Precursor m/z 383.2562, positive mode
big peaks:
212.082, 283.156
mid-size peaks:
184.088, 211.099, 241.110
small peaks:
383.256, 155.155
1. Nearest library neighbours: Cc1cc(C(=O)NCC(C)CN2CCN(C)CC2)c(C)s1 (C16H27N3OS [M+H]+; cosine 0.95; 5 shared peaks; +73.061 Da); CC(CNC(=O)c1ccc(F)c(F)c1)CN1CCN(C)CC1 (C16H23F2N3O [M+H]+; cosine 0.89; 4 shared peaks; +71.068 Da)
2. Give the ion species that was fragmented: [M+H]+
3. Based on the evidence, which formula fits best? C21H30N6O
4. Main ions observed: 283.156 C16H19N4O+, 241.110 C13H13N4O+, 212.082 C12H10N3O+, 211.099 C12H11N4+, 184.088 C11H10N3+
5. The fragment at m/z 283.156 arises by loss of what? C5H12N2
6. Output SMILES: Cc1ccc(Nc2cccc(C(=O)NCC(C)CN3CCN(C)CC3)c2)nn1
7. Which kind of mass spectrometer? Bruker timsTOF Pro 2
8. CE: 40 eV
9. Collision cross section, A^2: 193.4
